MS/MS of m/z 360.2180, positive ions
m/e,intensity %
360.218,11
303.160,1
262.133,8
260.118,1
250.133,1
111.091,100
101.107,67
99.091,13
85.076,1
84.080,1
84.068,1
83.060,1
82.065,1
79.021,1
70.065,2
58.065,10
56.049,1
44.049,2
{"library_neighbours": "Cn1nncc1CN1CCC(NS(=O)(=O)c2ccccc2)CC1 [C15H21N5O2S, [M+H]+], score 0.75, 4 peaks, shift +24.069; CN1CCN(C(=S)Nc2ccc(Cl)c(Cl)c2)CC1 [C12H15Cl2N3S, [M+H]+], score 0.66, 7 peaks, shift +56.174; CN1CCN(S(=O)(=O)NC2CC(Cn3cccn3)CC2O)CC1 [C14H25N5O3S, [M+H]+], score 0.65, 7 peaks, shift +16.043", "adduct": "[M+H]+", "neutral_mass": "359.2110", "candidate_formulas": "C18H30FNO5 (-0.2 ppm), C16H32F3NO2S (+0.4 ppm), C22H25N5 (-0.8 ppm), C11H30FN7O3S (-2.1 ppm); 15 CHNOPSFCl formulas within 5 ppm", "formula": "C22H25N5", "fragments": "262.133 C17H16N3+; 111.091 C6H11N2+; 101.107 C5H13N2+; 99.091 C5H11N2+; 58.065 C3H8N+", "smiles": "CN1CCN(C=Nc2nc3c(c(-c4ccccc4)c2C#N)CCCC3)CC1", "instrument": "Orbitrap ID-X", "collision_energy": "NCE 45"}
